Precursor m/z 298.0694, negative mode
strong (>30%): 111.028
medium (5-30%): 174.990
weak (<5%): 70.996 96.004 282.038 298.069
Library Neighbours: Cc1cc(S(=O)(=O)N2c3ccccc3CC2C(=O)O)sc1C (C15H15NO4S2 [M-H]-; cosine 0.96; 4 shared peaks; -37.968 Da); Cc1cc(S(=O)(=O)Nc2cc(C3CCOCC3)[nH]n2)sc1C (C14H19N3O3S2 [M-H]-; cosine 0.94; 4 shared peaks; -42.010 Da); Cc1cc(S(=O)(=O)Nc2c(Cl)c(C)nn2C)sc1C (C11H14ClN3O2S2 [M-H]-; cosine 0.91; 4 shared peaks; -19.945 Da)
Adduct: [M-H]-
Candidate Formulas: C12H17N3O2S2 (+1.5 ppm), C11H22ClNO2S2 (-4.6 ppm), C12H14FN3O3S (+9.0 ppm); 46 CHNOPSFCl formulas within 10 ppm
Formula: C12H17N3O2S2
Fragments: 174.990 C6H7O2S2-, 111.028 C6H7S-
Rdbe: 6
Smiles: Cc1cc(S(=O)(=O)Nc2cc(C(C)C)n[nH]2)sc1C
Instrument: Bruker timsTOF Pro 2
Collision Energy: 40 eV
Ccs: 170.5
